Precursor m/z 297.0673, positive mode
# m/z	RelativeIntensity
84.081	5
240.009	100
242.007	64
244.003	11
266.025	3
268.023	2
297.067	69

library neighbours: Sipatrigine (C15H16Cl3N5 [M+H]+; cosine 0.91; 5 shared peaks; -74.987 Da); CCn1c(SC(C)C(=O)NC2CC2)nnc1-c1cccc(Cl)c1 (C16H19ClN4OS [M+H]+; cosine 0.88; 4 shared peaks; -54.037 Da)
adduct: [M+H]+
neutral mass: 296.0596
candidate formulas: C10H17ClN2O4S (+0.9 ppm), C18H13ClO2 (-1.3 ppm), C13H14Cl2N4 (+1.6 ppm), C16H12ClF3 (+7.0 ppm), C12H15ClF2O4 (-9.0 ppm); 61 CHNOPSFCl formulas within 10 ppm
formula: C13H14Cl2N4
fragments: 240.009 C10H8Cl2N3+; 84.081 C5H10N+
groups: tertiary amine; benzene ring; piperazine; aryl chloride
smiles: CN1CCN(c2cnc3cc(Cl)c(Cl)cc3n2)CC1
instrument: Bruker timsTOF Pro 2
collision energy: 20 eV
ccs: 169.5
